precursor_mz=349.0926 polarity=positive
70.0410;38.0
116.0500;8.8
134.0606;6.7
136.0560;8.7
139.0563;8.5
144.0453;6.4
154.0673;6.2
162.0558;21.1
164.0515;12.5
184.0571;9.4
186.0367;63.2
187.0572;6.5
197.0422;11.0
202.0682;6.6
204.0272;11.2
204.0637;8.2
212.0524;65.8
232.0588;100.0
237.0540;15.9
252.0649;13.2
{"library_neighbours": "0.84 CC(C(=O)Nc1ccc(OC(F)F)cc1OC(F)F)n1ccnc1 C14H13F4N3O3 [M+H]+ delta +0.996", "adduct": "[M+H]+", "neutral_mass": "348.0846", "formula": "C13H12F4N4O3", "fragments": "252.0649 C10H10F4NO2+; 186.0367 C8H6F2NO2+; 70.0410 C2H4N3+", "smiles": "CC(C(=O)Nc1ccc(OC(F)F)cc1OC(F)F)n1cncn1", "instrument": "Bruker timsTOF Pro 2", "collision_energy": "40 eV", "ccs": "178.9"}
